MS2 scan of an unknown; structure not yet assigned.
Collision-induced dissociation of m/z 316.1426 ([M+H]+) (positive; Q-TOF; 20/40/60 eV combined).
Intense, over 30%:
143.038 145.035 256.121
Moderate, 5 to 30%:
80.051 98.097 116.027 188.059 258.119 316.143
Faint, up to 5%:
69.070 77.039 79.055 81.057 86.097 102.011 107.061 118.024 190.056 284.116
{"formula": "C14H22ClN3O3", "smiles": "COC(=O)C(NC(=O)Cn1nc(C)c(Cl)c1C)C(C)(C)C"}
